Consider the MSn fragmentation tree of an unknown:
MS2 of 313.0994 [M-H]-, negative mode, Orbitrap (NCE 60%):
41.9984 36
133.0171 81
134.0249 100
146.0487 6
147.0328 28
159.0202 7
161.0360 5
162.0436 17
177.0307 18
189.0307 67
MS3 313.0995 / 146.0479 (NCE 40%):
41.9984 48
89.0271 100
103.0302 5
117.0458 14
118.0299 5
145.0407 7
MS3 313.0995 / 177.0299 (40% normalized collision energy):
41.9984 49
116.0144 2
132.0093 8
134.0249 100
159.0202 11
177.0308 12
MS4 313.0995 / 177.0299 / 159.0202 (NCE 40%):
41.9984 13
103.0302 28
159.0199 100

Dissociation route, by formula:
C17H14FN2O3-, minus C9H8FO2 gives C8H6N2O-
C17H14FN2O3-, minus C9H9F gives C8H5N2O3-, minus H2O gives C8H3N2O2-
1. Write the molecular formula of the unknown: C17H15FN2O3
2. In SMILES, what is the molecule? CC(CNC(=O)c1cccc2[nH]c(=O)oc12)c1cccc(F)c1
